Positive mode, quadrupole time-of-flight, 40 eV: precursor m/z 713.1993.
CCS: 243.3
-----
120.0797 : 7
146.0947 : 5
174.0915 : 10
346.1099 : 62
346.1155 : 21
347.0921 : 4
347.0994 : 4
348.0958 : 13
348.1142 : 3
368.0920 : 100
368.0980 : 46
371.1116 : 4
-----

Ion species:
[2M+Na]+
Predicted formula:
C18H19NO4S
Which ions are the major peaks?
174.0915 C11H12NO+; 120.0797 C8H10N+
double_bond_equivalents:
10
Structural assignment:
CC(Oc1ccc(S(C)(=O)=O)cc1)C(=O)N1CCc2ccccc21
Name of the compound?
1-(2,3-dihydro-1H-indol-1-yl)-2-(4-methanesulfonylphenoxy)propan-1-one
